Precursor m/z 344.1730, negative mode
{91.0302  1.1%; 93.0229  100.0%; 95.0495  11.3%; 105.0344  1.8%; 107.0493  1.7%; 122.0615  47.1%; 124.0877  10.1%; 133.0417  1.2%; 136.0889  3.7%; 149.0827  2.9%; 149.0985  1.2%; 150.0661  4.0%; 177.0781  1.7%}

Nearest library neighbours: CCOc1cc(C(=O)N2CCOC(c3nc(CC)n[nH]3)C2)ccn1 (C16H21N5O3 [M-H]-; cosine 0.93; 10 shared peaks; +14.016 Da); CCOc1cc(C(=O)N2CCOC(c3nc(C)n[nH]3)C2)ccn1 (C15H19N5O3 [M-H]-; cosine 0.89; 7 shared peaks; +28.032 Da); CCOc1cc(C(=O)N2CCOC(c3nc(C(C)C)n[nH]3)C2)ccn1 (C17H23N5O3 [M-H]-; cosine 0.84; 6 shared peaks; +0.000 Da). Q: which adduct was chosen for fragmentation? [M-H]-. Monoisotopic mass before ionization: 345.1801. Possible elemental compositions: C17H23N5O3 (+0.5 ppm), C14H24FN5O4 (-2.8 ppm), C14H30ClF2N3S (-4.1 ppm), C11H25F2N5O5 (-6.1 ppm); 37 CHNOPSFCl formulas within 10 ppm. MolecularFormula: C17H23N5O3. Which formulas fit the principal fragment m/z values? 150.0661 C7H8N3O-, 124.0877 C6H10N3-, 122.0615 C7H8NO-. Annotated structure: c1(C2CN(C(=O)c3ccnc(OCC)c3)CCO2)nc(CCC)n[nH]1. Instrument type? Bruker timsTOF Pro 2. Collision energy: 60 eV. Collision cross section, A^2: 183.2.
